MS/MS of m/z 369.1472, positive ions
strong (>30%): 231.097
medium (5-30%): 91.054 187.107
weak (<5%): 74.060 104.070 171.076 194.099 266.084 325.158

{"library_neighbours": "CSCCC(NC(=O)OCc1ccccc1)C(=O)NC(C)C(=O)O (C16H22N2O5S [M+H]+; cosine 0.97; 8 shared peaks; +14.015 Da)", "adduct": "[M+H]+", "neutral_mass": "368.1406", "formula": "C17H24N2O5S", "precursor_ion": "C17H25N2O5S+", "fragments": "231.097 C9H15N2O5+, 187.107 C8H15N2O3+, 91.054 C7H7+", "diagnostic_ions": "91.054 = benzyl/tropylium", "smiles": "COC(=O)C(C)NC(=O)C(CCSC)NC(=O)OCc1ccccc1", "instrument": "Orbitrap ID-X", "collision_energy": "NCE 15"}
